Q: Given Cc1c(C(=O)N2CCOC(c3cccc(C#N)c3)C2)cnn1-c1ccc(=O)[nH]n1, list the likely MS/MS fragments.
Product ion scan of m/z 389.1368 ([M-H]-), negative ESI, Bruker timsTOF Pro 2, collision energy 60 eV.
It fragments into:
81.046:138 90.035:82 93.045:183 102.035:774 105.046:85 110.036:77 116.050:196 117.046:275 119.061:248 126.035:174 132.032:220 134.036:68 141.046:141 144.046:999 145.042:293 146.049:157 147.056:449 157.078:436 173.045:67 295.121:335
Ion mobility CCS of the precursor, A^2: 197.9
